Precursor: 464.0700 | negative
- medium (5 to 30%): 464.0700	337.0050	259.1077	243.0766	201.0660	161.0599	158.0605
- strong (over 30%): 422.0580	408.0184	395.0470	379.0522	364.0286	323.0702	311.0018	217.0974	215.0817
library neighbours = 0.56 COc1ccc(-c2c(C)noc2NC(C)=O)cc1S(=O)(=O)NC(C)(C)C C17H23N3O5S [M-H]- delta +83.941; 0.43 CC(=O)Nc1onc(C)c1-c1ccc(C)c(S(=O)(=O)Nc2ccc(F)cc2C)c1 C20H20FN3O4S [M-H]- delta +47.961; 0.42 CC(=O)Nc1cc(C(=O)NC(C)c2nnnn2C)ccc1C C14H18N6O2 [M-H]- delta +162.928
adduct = [M-H]-
candidate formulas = C20H20ClN3O6S (+2.5 ppm), C18H23Cl2FN3O4P (-3.1 ppm), C18H22ClFNO8P (+3.7 ppm); 194 CHNOPSFCl formulas within 5 ppm
formula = C20H20ClN3O6S
smiles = COc1ccc(Cl)cc1NS(=O)(=O)c1cc(-c2c(C)noc2NC(C)=O)ccc1OC
name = N-(4-{3-[(5-CHLORO-2-METHOXYPHENYL)SULFAMOYL]-4-METHOXYPHENYL}-3-METHYL-1,2-OXAZOL-5-YL)ACETAMIDE
instrument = Orbitrap ID-X
collision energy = NCE 30
